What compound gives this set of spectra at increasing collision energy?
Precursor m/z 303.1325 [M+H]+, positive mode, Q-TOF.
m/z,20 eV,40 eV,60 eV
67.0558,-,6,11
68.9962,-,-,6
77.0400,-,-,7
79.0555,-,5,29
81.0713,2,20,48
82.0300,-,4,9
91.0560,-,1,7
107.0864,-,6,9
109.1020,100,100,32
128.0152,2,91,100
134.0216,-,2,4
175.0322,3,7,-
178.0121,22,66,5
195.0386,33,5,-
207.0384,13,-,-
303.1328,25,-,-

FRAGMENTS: 207.0384 C7H6F3N2O2+, 195.0386 C6H6F3N2O2+, 178.0121 C6H3F3NO2+, 109.1020 C8H13+, 81.0713 C6H9+, 67.0558 C5H7+
FORMULA: C14H17F3N2O2
SMILES: Cc1noc(C(F)(F)F)c1C(=O)NCC1(C2CC2)CCC1
